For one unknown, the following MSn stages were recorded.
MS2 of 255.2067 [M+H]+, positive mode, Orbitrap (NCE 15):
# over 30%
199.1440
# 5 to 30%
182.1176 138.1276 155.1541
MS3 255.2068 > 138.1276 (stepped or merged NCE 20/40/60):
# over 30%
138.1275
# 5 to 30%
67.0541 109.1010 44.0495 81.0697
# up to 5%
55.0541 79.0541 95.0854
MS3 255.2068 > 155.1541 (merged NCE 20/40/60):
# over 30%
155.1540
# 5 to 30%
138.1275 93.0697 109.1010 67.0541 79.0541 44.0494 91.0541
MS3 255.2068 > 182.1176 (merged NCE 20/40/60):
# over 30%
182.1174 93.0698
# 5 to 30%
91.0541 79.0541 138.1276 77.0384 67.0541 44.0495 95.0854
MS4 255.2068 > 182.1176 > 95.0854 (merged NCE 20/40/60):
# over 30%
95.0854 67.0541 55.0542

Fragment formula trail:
C14H27N2O2+ -(C5H11NO2)-> C9H16N+
C14H27N2O2+ -(C5H8O2)-> C9H19N2+
C14H27N2O2+ -(C4H11N)-> C10H16NO2+ -(C3H5NO2)-> C7H11+
Formula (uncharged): C14H26N2O2. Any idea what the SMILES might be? CC(C)(C)OC(=O)N1CCC2(CCC(N)C2)CC1.
